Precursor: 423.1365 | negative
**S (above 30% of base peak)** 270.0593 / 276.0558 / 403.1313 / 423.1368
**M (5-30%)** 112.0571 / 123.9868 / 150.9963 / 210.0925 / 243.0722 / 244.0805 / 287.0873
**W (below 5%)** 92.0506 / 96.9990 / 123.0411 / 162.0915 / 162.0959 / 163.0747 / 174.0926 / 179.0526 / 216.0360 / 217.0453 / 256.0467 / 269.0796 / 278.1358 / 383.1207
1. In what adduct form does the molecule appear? [M-H]-
2. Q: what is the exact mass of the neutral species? 424.1432
3. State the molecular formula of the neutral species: C21H23F3N2O2S
4. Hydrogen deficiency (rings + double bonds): 10
5. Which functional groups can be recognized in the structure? amide, benzene ring, piperidine, thiophene, trifluoromethyl
6. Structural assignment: CC(C)c1ccc(C(=O)Nc2sccc2C(=O)N2CCCC(C(F)(F)F)C2)cc1
7. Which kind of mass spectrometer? Bruker timsTOF Pro 2
8. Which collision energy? 40 eV
9. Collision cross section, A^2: 198.6
